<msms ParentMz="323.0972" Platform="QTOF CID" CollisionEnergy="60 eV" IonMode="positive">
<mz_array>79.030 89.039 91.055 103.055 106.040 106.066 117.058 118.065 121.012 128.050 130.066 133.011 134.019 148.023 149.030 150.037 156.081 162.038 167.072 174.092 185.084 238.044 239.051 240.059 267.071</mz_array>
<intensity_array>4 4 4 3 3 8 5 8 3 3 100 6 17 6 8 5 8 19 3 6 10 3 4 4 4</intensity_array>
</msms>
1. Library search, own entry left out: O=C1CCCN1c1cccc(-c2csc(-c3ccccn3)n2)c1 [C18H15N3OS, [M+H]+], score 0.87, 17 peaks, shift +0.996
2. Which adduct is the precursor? [M+H]+
3. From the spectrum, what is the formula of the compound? C17H14N4OS
4. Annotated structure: O=C1CCCN1c1ccc(-c2csc(-c3cnccn3)n2)cc1
